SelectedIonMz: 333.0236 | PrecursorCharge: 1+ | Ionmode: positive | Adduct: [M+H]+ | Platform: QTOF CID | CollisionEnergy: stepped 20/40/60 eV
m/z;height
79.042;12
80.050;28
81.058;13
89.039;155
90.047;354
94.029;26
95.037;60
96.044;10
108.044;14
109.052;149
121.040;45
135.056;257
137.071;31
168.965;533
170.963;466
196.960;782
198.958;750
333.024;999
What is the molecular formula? C15H13BrN2O2
SMILES: Cc1cc(Br)cc(C(=O)N2CCOc3ccncc32)c1
